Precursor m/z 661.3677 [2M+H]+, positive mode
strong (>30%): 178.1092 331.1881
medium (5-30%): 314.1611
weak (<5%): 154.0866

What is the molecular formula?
C16H22N6O2
Parent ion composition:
C32H45N12O4+
Contained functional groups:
amide, lactam, pyrazole
SMILES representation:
CCC1CC(C(=O)Nc2cn(C)nc2-c2cnn(C)c2)CC(=O)N1
Give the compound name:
rac-(2R,4S)-N-{1,1'-dimethyl-1H,1'H-[3,4'-bipyrazol]-4-yl}-2-ethyl-6-oxopiperidine-4-carboxamide
Instrument:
Bruker timsTOF Pro 2
Which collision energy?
stepped 20/40/60 eV
CCS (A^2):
246.9
